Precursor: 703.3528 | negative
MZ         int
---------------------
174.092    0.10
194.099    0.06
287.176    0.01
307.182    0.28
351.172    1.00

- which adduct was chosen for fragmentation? [2M-H]-
- Top-ranked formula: C18H25FN2O4
- Fragment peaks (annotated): 351.172 C18H24FN2O4-; 307.182 C17H24FN2O2-; 174.092 C11H12NO-
- Assigned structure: CC(C)CC(=O)Nc1ccc(C(=O)NC(CC(C)C)C(=O)O)cc1F
- Instrument: Bruker timsTOF Pro 2
- Energy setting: stepped 20/40/60 eV
- CCS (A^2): 275.3
